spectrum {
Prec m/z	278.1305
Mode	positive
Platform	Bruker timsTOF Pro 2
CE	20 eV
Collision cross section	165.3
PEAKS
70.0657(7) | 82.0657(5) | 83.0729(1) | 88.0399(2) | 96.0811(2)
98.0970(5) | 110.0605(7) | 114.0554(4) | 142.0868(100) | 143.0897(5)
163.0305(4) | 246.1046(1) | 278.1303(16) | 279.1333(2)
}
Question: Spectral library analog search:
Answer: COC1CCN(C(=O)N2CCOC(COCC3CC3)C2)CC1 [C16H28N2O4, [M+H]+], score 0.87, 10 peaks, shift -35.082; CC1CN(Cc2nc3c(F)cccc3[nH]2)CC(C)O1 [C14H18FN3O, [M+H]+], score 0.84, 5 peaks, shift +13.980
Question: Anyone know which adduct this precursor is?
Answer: [M+H]+
Question: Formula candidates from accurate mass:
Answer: C15H20NO2P (+0.2 ppm), C7H16FN9S (-0.4 ppm), C6H18ClF2N7O (+1.0 ppm), C14H16FN3O2 (+2.1 ppm), C9H19N5O3S (+8.5 ppm); 17 CHNOPSFCl formulas within 10 ppm
Question: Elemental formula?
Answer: C14H16FN3O2
Question: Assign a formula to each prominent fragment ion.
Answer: 163.0305 C8H4FN2O+, 98.0970 C6H12N+, 82.0657 C5H8N+, 70.0657 C4H8N+
Question: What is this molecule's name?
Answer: 1-[3-(4-fluorophenyl)-1,2,4-oxadiazol-5-yl]-4-methoxypiperidine
Question: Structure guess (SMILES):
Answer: COC1CCN(c2nc(-c3ccc(F)cc3)no2)CC1
